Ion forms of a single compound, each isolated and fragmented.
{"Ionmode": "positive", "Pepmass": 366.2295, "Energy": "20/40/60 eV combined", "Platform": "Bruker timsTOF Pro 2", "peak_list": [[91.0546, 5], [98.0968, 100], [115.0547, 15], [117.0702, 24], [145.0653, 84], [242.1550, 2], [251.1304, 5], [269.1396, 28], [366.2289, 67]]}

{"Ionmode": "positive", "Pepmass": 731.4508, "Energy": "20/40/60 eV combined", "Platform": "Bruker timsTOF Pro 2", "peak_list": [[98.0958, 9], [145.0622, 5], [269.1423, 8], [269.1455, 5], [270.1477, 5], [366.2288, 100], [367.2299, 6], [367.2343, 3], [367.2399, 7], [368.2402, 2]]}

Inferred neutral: 365.2222 from 366.2295 as [M+H]+; 365.2218 from 731.4508 as [2M+H]+
Molecular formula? C21H27N5O
Determine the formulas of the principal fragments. from the [2M+H]+ precursor, 366.2288 C21H28N5O+, 269.1423 C15H17N4O+, 98.0958 C6H12N+
What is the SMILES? c1cc(C(=O)N(Cc2nccc(N)n2)C2CCCNCC2)cc2c1CCC2
Identify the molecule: N-[(4-aminopyrimidin-2-yl)methyl]-N-(azepan-4-yl)-2,3-dihydro-1H-indene-5-carboxamide
